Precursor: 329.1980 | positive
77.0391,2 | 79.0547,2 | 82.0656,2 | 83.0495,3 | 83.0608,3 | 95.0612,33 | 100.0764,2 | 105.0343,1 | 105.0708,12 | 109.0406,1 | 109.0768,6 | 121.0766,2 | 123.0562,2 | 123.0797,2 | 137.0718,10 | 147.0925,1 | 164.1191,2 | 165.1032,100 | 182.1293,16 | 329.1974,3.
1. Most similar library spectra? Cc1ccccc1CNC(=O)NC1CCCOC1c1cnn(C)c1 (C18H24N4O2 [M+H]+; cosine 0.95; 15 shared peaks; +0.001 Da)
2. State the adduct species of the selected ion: [M+H]+
3. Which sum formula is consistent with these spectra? C18H24N4O2
4. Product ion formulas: 182.1293 C9H16N3O+; 165.1032 C9H13N2O+; 137.0718 C7H9N2O+; 109.0768 C6H9N2+; 105.0708 C8H9+; 95.0612 C5H7N2+
5. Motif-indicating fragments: 77.0391 = phenyl
6. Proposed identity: 1-[(2R,3S)-2-(1-methyl-1H-pyrazol-4-yl)oxan-3-yl]-3-[(3-methylphenyl)methyl]urea
7. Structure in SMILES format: Cc1cccc(CNC(=O)NC2CCCOC2c2cnn(C)c2)c1
8. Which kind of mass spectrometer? Bruker timsTOF Pro 2
9. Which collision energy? 20/40/60 eV combined
10. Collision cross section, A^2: 182.8
